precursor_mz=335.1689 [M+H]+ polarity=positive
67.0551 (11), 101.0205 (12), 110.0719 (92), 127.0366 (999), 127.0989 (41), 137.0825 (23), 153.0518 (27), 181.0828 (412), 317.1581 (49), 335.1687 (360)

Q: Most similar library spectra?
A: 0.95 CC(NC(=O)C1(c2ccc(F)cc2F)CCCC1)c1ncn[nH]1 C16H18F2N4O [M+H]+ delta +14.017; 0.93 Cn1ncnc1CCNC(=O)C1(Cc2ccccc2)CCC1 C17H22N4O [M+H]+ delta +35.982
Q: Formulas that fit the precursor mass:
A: C17H20F2N4O (+3.3 ppm), C15H26O8 (-3.4 ppm), C13H25F3O6 (+3.9 ppm), C16H22N4O4 (-7.4 ppm); 36 CHNOPSFCl formulas within 10 ppm
Q: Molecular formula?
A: C17H20F2N4O
Q: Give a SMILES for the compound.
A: CCc1nc(CNC(=O)C2(c3cc(F)cc(F)c3)CCCC2)n[nH]1
Q: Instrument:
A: Bruker timsTOF Pro 2
Q: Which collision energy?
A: 20/40/60 eV combined
Q: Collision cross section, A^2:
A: 180.8
